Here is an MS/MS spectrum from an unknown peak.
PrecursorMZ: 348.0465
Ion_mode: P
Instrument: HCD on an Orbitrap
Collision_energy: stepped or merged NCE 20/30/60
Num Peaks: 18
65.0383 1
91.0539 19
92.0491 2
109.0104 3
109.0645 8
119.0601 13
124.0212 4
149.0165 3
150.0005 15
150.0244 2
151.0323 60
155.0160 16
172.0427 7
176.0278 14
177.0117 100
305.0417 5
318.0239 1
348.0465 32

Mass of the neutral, [M+H]+ basis: 348.0465 - 1.0073 = 347.0392 Da
At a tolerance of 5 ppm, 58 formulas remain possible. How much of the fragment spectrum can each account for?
C10H14ClN7OS2 +0.7 ppm, 98%
C9H14N7O2PS2 +1.2 ppm, 98%
C12H11F2N3O5S +1.4 ppm, 98%
C15H13N3O3S2 -1.8 ppm, 100%
C13H7F2N7OS -2.5 ppm, 100%
Tie-break: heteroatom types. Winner C15H13N3O3S2 (-1.8 ppm, RDBE 11); runner-up C13H7F2N7OS needs more element kinds.
Formulas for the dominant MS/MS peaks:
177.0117 C8H5N2OS+, loss of C7H9NO2S
155.0160 C7H7O2S+, loss of C8H7N3OS
151.0323 C7H7N2S+, loss of C8H7NO3S
150.0005 C7H4NOS+, loss of C8H10N2O2S
91.0539 C7H7+, loss of C8H7N3O3S2
Fragment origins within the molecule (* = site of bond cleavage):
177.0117 *C(=O)Nc1nc2ccccc2s1
155.0160 *S(=O)(=O)c1ccc(C)cc1
151.0323 *Nc1nc2ccccc2s1
91.0539 *c1ccc(C)cc1
All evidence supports C15H13N3O3S2 with the connectivity Cc1ccc(S(=O)(=O)NC(=O)Nc2nc3ccccc3s2)cc1.
